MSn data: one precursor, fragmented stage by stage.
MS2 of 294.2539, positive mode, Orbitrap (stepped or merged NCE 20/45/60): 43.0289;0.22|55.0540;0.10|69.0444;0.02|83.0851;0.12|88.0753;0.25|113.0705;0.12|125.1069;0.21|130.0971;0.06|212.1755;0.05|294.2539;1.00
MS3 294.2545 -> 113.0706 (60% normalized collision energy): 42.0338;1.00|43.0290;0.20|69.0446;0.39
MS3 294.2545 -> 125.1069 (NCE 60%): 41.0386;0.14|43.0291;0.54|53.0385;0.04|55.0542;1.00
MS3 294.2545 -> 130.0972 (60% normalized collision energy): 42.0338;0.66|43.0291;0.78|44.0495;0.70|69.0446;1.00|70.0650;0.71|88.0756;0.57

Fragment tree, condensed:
C17H32N3O+ -(C12H23N)-> C5H9N2O+
C17H32N3O+ -(C10H19NO)-> C7H13N2+
C17H32N3O+ -(C12H20)-> C5H12N3O+
State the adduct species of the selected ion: [M+H]+
Which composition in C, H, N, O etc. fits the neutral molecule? C17H31N3O
Deduced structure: C1CCC(N=C(NC2CCCCC2)N2CCOCC2)CC1
